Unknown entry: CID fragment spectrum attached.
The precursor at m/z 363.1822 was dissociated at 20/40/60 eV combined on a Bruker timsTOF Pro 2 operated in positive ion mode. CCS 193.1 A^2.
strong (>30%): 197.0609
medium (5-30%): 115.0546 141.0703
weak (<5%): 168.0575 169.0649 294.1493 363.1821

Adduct [M+H]+ -> M = 363.1822 - 1.0073 = 362.1749 Da
Elemental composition C21H22N4O2 (+1.8 ppm, RDBE 13), picked from 67 formulas within 10 ppm.
Observed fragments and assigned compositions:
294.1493 C19H20NO2+, loss of C2H3N3
197.0609 C13H9O2+, loss of C8H14N4
141.0703 C11H9+, loss of C10H14N4O2
Matched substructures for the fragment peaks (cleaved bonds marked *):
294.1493 *CC1CCCN(C(=O)c2ccc(Oc3ccccc3)cc2)C1
197.0609 *C(=O)c1ccc(Oc2ccccc2)cc1
Result: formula C21H22N4O2, SMILES O=C(c1ccc(Oc2ccccc2)cc1)N1CCCC(Cn2ccnn2)C1
